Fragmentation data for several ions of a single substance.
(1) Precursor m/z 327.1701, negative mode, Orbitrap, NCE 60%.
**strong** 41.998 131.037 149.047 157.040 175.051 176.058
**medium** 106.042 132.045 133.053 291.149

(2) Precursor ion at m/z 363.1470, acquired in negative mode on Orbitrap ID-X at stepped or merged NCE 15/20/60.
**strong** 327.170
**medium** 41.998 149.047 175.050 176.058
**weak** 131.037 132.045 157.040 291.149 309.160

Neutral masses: 328.1774 from 327.1701 as [M-H]-; 328.1776 from 363.1470 as [M+Cl]-.
From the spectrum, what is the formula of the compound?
C19H24N2O3
Identify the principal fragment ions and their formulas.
from the [M+Cl]- precursor, 327.170 C19H23N2O3-; 176.058 C9H8N2O2-; 175.050 C9H7N2O2-; 157.040 C9H5N2O-; 41.998 CNO-
Which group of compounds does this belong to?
Benzene and substituted derivatives / Benzoic acids and derivatives
What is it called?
labetalol
What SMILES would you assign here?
c1ccccc1CCC(C)NCC(O)c1ccc(O)c(C(N)=O)c1
